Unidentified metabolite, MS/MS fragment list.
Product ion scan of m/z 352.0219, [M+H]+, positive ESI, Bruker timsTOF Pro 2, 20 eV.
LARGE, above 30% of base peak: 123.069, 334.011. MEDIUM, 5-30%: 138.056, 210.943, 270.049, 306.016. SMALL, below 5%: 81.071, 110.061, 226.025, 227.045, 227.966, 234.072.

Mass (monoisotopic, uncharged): 351.0144. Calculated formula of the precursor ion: C13H13ClF2NO4S+. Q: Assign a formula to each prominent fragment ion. 334.011 C13H11ClF2NO3S+; 306.016 C12H11ClF2NO2S+; 210.943 C6H2ClF2O2S+. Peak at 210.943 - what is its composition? C6H2ClF2O2S+. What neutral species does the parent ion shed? H2O (water) to 334.011, CH2O2 (formic acid (or H2O + CO)) to 306.016. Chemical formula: C13H12ClF2NO4S. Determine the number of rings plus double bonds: 7. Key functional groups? carboxylic acid, sulfonamide, benzene ring, pyrrolidine, aryl fluoride, aryl chloride. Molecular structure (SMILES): O=C(O)C1CC2CCC1N2S(=O)(=O)c1c(Cl)ccc(F)c1F. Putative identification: 7-(6-chloro-2,3-difluorobenzenesulfonyl)-7-azabicyclo[2.2.1]heptane-2-carboxylic acid.
